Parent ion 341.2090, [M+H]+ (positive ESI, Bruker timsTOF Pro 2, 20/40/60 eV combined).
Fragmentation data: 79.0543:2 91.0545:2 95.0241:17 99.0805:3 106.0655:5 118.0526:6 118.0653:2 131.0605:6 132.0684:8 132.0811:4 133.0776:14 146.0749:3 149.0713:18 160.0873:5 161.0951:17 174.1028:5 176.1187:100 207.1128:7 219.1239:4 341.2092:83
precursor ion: C18H25N6O+
fragments: 176.1187 C10H14N3+; 149.0713 C8H9N2O+; 95.0241 C4H3N2O+
formula: C18H24N6O
groups: amide, aniline nitrogen, pyrrolidine, pyrazole
smiles: CN(C)c1ccc(C2CCCN2C(=O)c2cnn(C3CCC3)c2)nn1
name: 6-[1-(1-cyclobutyl-1H-pyrazole-4-carbonyl)pyrrolidin-2-yl]-N,N-dimethylpyridazin-3-amine
